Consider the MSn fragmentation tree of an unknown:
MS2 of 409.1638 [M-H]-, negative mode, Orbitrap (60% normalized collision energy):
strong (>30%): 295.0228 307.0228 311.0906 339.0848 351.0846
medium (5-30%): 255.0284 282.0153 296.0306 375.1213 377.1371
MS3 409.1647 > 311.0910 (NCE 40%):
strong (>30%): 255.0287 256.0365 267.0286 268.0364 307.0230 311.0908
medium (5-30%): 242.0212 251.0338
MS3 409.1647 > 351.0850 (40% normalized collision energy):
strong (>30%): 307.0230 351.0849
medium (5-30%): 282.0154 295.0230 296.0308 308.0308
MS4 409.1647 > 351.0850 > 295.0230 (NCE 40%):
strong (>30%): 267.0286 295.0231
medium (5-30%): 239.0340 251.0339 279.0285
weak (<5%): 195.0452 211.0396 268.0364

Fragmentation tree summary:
C24H25O6- -(C6H10O)-> C18H15O5-
C24H25O6- -(C4H10)-> C20H15O6- -(C4H8)-> C16H7O6-
Formula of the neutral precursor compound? C24H26O6
Putative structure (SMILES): c1(O)cc(O)c2c(=O)c3cc(O)c(OC)c(CC=C(C)C)c3oc2c1CC=C(C)C
Name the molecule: Cratoxyarborenone E
List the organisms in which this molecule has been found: Cratoxylum sumatranum, Cratoxylum arborescens
